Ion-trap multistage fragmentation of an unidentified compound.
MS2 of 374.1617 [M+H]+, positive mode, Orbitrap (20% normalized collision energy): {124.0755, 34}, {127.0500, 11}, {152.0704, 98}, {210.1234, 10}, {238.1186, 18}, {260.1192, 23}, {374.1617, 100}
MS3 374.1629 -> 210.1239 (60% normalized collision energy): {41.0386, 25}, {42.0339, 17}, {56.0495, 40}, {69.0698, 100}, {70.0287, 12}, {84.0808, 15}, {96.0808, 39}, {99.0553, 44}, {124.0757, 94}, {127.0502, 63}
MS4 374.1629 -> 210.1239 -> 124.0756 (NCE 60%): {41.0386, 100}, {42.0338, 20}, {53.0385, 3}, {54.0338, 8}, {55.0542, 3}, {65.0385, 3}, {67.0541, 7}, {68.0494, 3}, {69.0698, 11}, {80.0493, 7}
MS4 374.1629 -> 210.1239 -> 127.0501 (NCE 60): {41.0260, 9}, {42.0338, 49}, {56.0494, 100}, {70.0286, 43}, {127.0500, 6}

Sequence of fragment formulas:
C18H21FN5O3+ -(C8H5FN2O)-> C10H16N3O2+ -(C3H6N2O)-> C7H10NO+
C18H21FN5O3+ -(C8H5FN2O)-> C10H16N3O2+ -(C5H9N)-> C5H7N2O2+
formula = C18H20FN5O3
smiles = O=C(CN1CCCC(c2nc(-c3ccc(F)cc3)no2)C1)N1CCNC1=O
